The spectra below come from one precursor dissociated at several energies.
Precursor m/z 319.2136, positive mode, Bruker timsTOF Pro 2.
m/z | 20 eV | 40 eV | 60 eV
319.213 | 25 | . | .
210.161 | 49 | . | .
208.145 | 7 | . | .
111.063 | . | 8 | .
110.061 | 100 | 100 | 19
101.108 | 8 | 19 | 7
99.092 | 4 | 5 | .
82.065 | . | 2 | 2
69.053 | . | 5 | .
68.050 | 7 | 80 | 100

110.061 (C6H8NO+) rules the low-energy spectrum, and 68.050 (C4H6N+) rules the high-energy one.
How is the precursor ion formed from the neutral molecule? [M+H]+
Fragmentation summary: 210.161 C11H20N3O+, 110.061 C6H8NO+, 101.108 C5H13N2+, 68.050 C4H6N+
Top-ranked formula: C17H26N4O2
Write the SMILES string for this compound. n1oc(C)c(CN2CCN(Cc3c(C)noc3C)C(C)C2)c1C
